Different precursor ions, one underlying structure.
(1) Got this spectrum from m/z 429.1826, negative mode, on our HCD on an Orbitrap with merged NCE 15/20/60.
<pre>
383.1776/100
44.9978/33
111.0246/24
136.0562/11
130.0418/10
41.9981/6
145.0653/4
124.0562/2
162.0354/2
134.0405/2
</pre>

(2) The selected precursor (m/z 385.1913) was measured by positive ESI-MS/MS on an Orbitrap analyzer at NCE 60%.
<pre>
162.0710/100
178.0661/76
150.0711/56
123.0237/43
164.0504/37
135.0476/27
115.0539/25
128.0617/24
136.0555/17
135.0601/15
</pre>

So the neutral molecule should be 384.1844 from 429.1826 as [M+HCOO]-, 384.1840 from 385.1913 as [M+H]+.
formula	C22H25FN2O3
fragments	from the [M+H]+ precursor, 178.0661 C10H9FNO+; 164.0504 C9H7FNO+; 162.0710 C10H9FN+; 150.0711 C9H9FN+; 123.0237 C7H4FO+
smiles	O=C(NCC1(C(O)c2ccccc2)CC1)c1cc(F)ccc1N1CCOCC1
